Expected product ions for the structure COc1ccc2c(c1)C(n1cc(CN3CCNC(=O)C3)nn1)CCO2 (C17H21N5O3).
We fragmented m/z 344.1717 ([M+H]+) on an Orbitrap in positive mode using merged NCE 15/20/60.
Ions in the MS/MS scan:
{79.0539: 58 [C6H7+], 103.0540: 104 [C8H7+], 105.0697: 208 [C8H9+], 107.0489: 44 [C7H7O+], 120.0568: 36 [C8H8O+], 135.0803: 287 [C9H11O+], 163.0750: 999 [C10H11O2+], 182.1035: 99 [C7H12N5O+]}
